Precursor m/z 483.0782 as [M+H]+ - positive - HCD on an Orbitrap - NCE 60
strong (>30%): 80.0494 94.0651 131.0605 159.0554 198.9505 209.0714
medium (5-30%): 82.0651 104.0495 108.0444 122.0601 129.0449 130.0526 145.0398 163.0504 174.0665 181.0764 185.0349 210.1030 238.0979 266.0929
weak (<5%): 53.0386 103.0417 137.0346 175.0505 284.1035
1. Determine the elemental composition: C21H19BrN6O3
2. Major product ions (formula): 198.9505 C6H4BrN2O+, 159.0554 C9H7N2O+, 131.0605 C8H7N2+, 94.0651 C6H8N+, 80.0494 C5H6N+
3. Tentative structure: NC(=O)c1nn(CC(=O)N2C(C(=O)Nc3cccc(Br)n3)CC3CC32)c2ccccc12
4. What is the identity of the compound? Complement factor D-IN-1
